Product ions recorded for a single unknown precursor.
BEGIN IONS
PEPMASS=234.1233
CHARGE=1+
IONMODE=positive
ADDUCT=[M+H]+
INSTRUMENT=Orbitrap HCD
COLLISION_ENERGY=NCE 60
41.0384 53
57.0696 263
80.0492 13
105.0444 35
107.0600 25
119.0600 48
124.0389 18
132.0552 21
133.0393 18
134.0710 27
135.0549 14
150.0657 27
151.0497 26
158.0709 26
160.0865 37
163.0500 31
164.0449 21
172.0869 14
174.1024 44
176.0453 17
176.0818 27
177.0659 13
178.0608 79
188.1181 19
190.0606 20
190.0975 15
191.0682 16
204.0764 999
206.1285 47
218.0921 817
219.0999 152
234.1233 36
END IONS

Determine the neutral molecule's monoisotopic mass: 233.1164. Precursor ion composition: C12H16N3O2+. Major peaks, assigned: 219.0999 C11H13N3O2+, 218.0921 C11H12N3O2+, 204.0764 C10H10N3O2+, 178.0608 C8H8N3O2+, 57.0696 C4H9+. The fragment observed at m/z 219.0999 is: C11H13N3O2+. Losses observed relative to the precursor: CH3 (a methyl radical) to 219.0999; C4H8 (butene) to 178.0608. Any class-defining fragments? 57.0696 = butyl cation. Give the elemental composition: C12H15N3O2. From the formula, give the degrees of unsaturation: 7. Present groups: carboxylic acid; pyridine; pyrazole. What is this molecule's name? 3-tert-butyl-1-methyl-1H-pyrazolo[3,4-b]pyridine-5-carboxylic acid. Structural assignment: Cn1nc(C(C)(C)C)c2cc(C(=O)O)cnc21.
